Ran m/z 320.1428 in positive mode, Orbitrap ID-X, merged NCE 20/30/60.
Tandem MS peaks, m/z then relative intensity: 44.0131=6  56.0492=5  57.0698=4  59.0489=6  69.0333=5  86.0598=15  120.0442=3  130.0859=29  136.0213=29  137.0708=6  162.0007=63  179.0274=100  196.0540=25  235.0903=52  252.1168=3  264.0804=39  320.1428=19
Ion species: [M+H]+
Elemental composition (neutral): C16H21N3O2S
Inferred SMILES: CC(C)(C)NC(=O)c1ccc(NC(=S)NC(=O)C2CC2)cc1
